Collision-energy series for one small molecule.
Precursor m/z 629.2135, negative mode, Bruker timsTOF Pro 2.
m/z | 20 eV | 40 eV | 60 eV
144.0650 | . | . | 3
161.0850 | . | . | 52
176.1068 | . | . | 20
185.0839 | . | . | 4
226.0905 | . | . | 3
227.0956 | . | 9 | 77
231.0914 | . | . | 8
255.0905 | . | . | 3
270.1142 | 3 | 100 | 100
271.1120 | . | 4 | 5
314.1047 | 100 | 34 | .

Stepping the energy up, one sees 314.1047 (C17H16NO5-) lose its lead to 270.1142 (C16H16NO3-).
Adduct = [2M-H]-
Fragments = 314.1047 C17H16NO5-; 270.1142 C16H16NO3-; 176.1068 C11H14NO-; 161.0850 C10H11NO-
Formula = C17H17NO5
Name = 5-(7-methoxy-2,3,4,5-tetrahydro-1H-1-benzazepine-1-carbonyl)furan-3-carboxylic acid
Smiles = COc1ccc2c(c1)CCCCN2C(=O)c1cc(C(=O)O)co1
